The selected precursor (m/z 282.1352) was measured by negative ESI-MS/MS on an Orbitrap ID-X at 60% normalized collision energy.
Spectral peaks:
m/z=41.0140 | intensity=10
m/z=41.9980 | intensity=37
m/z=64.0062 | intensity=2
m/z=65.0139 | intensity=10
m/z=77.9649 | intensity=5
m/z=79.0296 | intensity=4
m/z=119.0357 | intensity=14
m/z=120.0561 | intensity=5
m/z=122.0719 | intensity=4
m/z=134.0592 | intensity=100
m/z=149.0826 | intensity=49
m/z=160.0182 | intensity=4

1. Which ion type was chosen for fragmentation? [M-H]-
2. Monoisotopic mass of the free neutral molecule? 283.1433
3. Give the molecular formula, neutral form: C15H17N5O
4. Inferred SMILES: CCc1nn(C)c2n[nH]c(NC(=O)c3ccc(C)cc3)c12
